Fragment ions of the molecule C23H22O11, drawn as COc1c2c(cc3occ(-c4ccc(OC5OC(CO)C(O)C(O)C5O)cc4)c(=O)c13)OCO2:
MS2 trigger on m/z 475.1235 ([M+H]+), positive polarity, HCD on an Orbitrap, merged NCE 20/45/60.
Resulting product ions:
85.028 29
180.006 22
198.016 22
240.042 24
270.053 35
297.040 74
298.048 869
311.056 27
313.071 999
355.082 29
475.123 502
